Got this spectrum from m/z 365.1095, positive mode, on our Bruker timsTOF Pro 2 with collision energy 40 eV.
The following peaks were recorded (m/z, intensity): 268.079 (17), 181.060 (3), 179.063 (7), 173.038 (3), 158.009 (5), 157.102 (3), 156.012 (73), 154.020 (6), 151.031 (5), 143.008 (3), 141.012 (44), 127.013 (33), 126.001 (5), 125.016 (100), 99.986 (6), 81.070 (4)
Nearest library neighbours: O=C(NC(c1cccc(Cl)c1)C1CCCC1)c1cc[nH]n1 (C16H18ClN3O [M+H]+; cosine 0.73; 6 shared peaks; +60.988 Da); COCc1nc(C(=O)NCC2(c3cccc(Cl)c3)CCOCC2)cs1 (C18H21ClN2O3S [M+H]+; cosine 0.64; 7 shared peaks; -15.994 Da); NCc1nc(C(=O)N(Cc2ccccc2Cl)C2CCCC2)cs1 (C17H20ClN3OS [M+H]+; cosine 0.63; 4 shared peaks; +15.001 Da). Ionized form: [M+H]+. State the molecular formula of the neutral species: C18H21ClN2O2S. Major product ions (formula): 268.079 C16H14NOS+, 179.063 C11H12Cl+, 156.012 C6H6NO2S+, 154.020 C6H6N2OS+, 151.031 C9H8Cl+, 141.012 C5H5N2OS+, 126.001 C5H4NOS+, 125.016 C7H6Cl+. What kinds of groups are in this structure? amide, methoxy, benzene ring, thiazole, aryl chloride. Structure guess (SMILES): COCc1nc(C(=O)NCC2(c3ccc(Cl)cc3)CCCC2)cs1. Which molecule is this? N-{[1-(4-chlorophenyl)cyclopentyl]methyl}-2-(methoxymethyl)-1,3-thiazole-4-carboxamide.
